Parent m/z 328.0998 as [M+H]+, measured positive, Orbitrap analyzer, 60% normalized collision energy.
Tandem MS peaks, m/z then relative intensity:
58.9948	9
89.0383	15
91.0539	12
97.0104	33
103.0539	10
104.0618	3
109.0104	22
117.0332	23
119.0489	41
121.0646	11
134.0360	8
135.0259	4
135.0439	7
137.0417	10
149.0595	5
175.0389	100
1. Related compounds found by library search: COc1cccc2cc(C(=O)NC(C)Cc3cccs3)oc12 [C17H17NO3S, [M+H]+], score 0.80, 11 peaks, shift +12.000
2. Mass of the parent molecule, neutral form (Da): 327.0929
3. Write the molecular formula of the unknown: C18H17NO3S
4. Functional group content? amide, methoxy, benzene ring, furan, thiophene
5. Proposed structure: COc1cccc2cc(C(=O)NCC3(c4ccsc4)CC3)oc12
